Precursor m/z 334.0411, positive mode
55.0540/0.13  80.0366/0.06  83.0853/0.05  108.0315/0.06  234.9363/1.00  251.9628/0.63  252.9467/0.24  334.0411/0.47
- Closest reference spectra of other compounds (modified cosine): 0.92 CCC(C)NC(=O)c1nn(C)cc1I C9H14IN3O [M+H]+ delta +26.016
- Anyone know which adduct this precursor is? [M+H]+
- Neutral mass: 333.0338
- Empirical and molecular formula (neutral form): C11H16IN3O
- What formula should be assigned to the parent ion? C11H17IN3O+
- Proposed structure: Cn1cc(I)c(C(=O)NC2CCCCC2)n1
- MS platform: Orbitrap ID-X
- Which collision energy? NCE 20/30/60 merged
